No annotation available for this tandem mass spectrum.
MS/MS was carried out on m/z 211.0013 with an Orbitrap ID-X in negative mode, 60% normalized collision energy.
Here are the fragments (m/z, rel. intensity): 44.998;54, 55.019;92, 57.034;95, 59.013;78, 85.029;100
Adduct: [M+Cl]-. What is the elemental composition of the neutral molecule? C6H8O6. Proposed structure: O=CC(O)C1OC(=O)C(O)C1O. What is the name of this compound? D-Glucurono-3,6-lactone. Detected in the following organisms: Homo sapiens.
